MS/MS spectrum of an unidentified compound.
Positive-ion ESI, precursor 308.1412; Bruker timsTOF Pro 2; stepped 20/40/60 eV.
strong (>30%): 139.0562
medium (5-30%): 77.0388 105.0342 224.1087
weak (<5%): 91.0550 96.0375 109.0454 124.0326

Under [M+H]+, neutral M equals 308.1412 - 1.0073 = 307.1339 Da.
31 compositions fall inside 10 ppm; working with C15H18FN3O3 (+2.3 ppm; RDBE 8).
Observed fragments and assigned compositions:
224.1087 C12H15FNO2+, loss of C3H4N2O
139.0562 C8H8FO+, loss of C7H11N3O2
96.0375 C6H5F+, loss of C9H14N3O3
77.0388 C6H5+, loss of C9H14FN3O3; phenyl
Fragment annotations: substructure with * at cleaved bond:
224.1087 *C1CC(O)CN1Cc1ccc(OC)c(F)c1
139.0562 *Cc1ccc(OC)c(F)c1
96.0375 *c1ccc(*)c(F)c1
Note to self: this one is COc1ccc(CN2CC(O)CC2c2nc(C)no2)cc1F, C15H18FN3O3.
